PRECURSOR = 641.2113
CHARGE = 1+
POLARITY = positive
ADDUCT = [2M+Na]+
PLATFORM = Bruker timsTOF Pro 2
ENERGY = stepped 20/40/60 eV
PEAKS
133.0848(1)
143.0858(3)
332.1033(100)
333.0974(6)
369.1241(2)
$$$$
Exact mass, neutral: 309.1113. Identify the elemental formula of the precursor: C34H30N6NaO6+. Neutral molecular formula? C17H15N3O3. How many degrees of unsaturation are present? 12. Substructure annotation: amide, imide, benzene ring, pyridine. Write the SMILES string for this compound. Cc1ccc2c(c1)C(=O)N(CC(=O)Nc1cnccc1C)C2=O. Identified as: 2-(5-methyl-1,3-dioxo-2,3-dihydro-1H-isoindol-2-yl)-N-(4-methylpyridin-3-yl)acetamide.
